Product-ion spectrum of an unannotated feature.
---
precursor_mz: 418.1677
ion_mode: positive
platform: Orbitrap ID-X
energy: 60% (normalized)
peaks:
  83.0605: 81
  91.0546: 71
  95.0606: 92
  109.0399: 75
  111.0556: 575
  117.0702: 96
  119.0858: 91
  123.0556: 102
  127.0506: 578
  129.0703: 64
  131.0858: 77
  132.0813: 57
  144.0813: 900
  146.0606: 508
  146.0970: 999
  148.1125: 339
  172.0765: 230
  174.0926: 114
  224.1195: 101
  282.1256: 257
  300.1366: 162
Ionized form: [M+H]+
Best-fit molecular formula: C23H20FN5O2
In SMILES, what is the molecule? Cc1nc(-c2noc(-c3ccc(F)cc3)n2)cn1CC(=O)Nc1ccc2c(c1)CCC2
